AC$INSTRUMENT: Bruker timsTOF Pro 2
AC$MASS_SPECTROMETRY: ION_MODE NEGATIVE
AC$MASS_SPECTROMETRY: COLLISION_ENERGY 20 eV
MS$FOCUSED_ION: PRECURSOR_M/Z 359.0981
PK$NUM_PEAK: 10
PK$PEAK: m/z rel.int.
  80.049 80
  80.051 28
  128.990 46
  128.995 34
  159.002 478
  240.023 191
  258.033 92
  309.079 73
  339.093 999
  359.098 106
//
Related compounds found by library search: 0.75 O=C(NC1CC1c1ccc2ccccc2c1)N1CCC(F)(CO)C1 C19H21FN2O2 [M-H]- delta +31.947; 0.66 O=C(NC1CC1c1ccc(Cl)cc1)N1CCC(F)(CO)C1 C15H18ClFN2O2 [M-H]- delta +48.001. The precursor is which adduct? [M-H]-. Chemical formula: C16H19ClF2N2O3. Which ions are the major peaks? 339.093 C16H17ClFN2O3-, 240.023 C11H8ClFNO2-, 159.002 C7H5ClFO-. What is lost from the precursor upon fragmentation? FH (hydrogen fluoride) to 339.093. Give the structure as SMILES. O=C(NC1CCOC1c1ccc(Cl)c(F)c1)N1CCC(F)(CO)C1.
